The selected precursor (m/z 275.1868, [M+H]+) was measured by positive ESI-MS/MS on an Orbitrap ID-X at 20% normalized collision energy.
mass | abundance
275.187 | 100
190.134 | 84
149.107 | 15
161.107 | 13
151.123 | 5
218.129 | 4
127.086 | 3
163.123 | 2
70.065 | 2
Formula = C15H22N4O
Smiles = C=CCNC(=O)CN1CCc2ccnc(N(C)C)c2C1
